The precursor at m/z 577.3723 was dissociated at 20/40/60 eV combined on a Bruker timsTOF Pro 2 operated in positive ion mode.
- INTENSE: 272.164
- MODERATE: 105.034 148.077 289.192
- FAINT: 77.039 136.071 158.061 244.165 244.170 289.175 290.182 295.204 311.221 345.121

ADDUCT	[2M+H]+
NEUTRAL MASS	288.1838
FORMULA	C17H24N2O2
DIAGNOSTIC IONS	105.034 = benzoyl, 77.039 = phenyl
SMILES	NC(=O)CN(CCC1CCCCC1)C(=O)c1ccccc1
NAME	2-[N-(2-cyclohexylethyl)-1-phenylformamido]acetamide
